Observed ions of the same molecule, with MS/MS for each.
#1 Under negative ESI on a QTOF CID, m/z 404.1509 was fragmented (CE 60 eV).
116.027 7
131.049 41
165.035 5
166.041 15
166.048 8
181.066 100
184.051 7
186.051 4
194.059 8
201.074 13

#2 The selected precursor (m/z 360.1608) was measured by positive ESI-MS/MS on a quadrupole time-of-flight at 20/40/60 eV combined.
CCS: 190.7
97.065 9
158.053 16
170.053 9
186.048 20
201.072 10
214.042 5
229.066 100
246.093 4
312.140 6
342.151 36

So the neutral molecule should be 359.1527 from 404.1509 as [M+HCOO]-, 359.1535 from 360.1608 as [M+H]+.
1. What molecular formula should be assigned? C20H22FNO4
2. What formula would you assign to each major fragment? from the [M+H]+ precursor, 342.151 C20H21FNO3+, 229.066 C14H10FO2+, 201.072 C13H10FO+, 186.048 C12H7FO+, 158.053 C11H7F+
3. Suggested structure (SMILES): COc1ccc(-c2ccc(C(=O)NCC3(O)CCOCC3)c(F)c2)cc1
